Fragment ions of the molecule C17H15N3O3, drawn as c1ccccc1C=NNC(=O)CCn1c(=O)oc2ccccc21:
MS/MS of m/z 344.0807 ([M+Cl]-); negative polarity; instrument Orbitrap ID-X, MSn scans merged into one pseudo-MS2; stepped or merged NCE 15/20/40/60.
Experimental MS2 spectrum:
mass, intensity %
308.1027, 25
134.0246, 100
41.9984, 12
